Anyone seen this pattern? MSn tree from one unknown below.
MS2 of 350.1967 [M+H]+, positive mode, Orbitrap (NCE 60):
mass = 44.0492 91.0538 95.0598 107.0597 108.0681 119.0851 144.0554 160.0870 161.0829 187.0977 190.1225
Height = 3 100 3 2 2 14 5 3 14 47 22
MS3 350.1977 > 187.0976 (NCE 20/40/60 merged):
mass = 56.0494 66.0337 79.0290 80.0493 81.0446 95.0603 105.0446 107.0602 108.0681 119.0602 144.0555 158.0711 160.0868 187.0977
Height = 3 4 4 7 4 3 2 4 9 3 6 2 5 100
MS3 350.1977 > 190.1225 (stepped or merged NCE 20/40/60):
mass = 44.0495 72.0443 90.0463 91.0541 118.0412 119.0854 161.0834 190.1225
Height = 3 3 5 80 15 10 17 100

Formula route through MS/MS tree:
C20H24N5O+ -(C10H13NO)-> C10H11N4+
C20H24N5O+ -(C8H8N4)-> C12H16NO+
Formula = C20H23N5O
Smiles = c1ccccc1C(CC)C(=O)NCCNc1ccc(-n2cccc2)nn1
